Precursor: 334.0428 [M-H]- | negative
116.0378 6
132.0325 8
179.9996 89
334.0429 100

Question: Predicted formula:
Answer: C15H14ClN3O2S
Question: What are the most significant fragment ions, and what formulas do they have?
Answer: 116.0378 C7H4N2-
Question: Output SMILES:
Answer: CCN(c1ccccc1Cl)S(=O)(=O)c1c[nH]c2ncccc12
Question: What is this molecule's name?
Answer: N-(2-chlorophenyl)-N-ethyl-1H-pyrrolo[2,3-b]pyridine-3-sulfonamide
Question: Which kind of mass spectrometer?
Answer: Bruker timsTOF Pro 2
Question: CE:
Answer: 20 eV
Question: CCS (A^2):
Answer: 168.1
